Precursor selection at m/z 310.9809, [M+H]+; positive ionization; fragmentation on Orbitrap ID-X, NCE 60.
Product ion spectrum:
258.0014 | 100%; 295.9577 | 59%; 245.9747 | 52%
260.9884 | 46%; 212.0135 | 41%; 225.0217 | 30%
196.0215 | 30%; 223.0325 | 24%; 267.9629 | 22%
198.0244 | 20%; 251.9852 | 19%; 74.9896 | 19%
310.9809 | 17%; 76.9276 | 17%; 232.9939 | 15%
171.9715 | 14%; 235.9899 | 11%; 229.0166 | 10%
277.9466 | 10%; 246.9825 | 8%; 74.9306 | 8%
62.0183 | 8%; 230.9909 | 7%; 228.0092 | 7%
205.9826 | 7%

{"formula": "C13H8Cl2N2OS", "smiles": "O=c1[nH]c(-c2ccc(Cl)cc2Cl)cc(SC)c1C#N"}
